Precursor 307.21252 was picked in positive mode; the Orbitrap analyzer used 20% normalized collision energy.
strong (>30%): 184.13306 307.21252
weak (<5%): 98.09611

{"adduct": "[M+H]+", "formula": "C16H26N4O2", "fragments": "184.13306 C10H18NO2+", "smiles": "Cc1cnc(N(C)C2CCCN(CC3COCCO3)C2)nc1"}
